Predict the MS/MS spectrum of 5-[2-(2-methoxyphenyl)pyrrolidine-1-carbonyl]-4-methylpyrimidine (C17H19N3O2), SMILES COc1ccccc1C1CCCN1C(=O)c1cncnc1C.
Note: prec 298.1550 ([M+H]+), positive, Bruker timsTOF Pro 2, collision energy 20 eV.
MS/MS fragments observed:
<298.155, 999> = C17H20N3O2+; <176.108, 760> = C11H14NO+; <229.098, 384>; <121.040, 322> = C6H5N2O+; <161.097, 279> = C11H13O+; <190.098, 189> = C10H12N3O+; <178.123, 113> = C11H16NO+; <123.056, 45> = C6H7N2O+
CCS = 165.5
